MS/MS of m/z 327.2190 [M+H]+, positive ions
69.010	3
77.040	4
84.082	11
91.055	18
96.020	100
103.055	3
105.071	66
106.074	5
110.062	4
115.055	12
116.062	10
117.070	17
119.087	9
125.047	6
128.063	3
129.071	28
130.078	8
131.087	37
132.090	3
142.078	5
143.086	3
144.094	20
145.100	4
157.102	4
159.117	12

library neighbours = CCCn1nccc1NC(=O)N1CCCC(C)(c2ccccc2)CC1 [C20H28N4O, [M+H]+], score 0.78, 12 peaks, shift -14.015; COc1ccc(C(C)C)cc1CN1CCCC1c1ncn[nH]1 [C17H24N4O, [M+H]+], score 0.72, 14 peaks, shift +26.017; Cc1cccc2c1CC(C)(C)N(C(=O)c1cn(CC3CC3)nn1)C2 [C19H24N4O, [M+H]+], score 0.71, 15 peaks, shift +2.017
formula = C19H26N4O
name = 1-(1-tert-butyl-1H-1,2,4-triazole-3-carbonyl)-4-(2-methylphenyl)piperidine
smiles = Cc1ccccc1C1CCN(C(=O)c2ncn(C(C)(C)C)n2)CC1
instrument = Bruker timsTOF Pro 2
collision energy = 60 eV
ccs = 187.1
